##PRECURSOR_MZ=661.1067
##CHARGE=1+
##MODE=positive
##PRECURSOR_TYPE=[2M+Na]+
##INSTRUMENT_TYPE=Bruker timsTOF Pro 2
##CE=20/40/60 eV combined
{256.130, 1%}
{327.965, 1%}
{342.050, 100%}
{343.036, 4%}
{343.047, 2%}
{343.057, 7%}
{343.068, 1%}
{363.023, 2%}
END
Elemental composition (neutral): C12H12F3N3O2S.
